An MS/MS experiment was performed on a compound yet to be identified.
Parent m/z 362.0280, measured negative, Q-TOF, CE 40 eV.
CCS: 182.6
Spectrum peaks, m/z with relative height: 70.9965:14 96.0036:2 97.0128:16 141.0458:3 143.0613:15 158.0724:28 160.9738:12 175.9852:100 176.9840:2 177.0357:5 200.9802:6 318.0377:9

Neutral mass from [M-H]-: 362.0280 + 1.0073 = 363.0353 Da.
Within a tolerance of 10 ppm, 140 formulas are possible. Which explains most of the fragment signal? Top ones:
C8H10F4N5O5P -0.8 ppm, 100%
C15H13N3O4S2 +1.5 ppm, 100%
C12H14FN3O5S2 -1.7 ppm, 100%
C12H9ClF3N5O3 +1.9 ppm, 100%
Fragment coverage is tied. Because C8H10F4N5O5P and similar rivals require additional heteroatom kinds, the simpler C15H13N3O4S2 is chosen (+1.5 ppm; RDBE 11).
Assign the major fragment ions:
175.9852 C5H6NO2S2-, loss of C10H6N2O2
160.9738 C5H5O2S2-, loss of C10H7N3O2
158.0724 C9H8N3-, loss of C6H4O4S2
143.0613 C9H7N2-, loss of C6H5NO4S2
97.0128 C5H5S-, loss of C10H7N3O4S
Spectrum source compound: OC(=O)c1sc(S(=O)(=O)Nc2ccn(-c3ccccc3)n2)cc1C, C15H13N3O4S2.
